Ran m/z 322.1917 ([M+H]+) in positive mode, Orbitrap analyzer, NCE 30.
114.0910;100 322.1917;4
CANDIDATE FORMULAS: C12H25ClFN7 (+0.1 ppm), C20H23N3O (+1.0 ppm), C18H28NO2P (-4.2 ppm), C19H28ClNO (-4.7 ppm); 9 CHNOPSFCl formulas within 5 ppm
FORMULA: C20H23N3O
SMILES: c1ccc(Cc2nc3ccccc3n2CCN2CCOCC2)cc1
